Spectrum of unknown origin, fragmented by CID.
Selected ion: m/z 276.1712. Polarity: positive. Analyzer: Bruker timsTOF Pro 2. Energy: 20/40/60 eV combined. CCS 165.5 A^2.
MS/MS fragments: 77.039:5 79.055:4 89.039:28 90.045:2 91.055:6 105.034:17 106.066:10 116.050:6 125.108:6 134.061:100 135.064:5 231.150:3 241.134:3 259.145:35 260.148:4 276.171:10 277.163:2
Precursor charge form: [M+H]+
Give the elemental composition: C15H21N3O2
Suggested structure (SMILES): NCc1ccc(C(=O)N2CCCC(CC(N)=O)C2)cc1
